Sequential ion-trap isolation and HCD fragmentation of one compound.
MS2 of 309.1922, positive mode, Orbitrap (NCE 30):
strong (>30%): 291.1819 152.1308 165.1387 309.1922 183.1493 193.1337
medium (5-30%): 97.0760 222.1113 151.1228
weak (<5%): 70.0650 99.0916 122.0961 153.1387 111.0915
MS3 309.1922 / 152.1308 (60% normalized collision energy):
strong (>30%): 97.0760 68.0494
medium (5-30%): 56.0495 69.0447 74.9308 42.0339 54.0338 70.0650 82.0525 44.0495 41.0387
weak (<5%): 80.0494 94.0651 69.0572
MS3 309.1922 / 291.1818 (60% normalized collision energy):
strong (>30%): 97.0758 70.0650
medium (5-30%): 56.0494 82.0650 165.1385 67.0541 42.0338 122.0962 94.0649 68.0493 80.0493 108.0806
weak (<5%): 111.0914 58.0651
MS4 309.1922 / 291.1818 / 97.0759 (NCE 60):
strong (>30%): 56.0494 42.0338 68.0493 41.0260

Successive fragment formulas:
C15H25N4O3+, minus C6H9N2O3 gives C9H16N2+
C15H25N4O3+, minus H2O gives C15H23N4O2+, minus C10H14N2O2 gives C5H9N2+
What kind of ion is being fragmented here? [M+H]+
What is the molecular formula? C15H24N4O3
Output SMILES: Cc1cc(NC(=O)CN2CCN(CC(O)C3CC3)CC2)no1
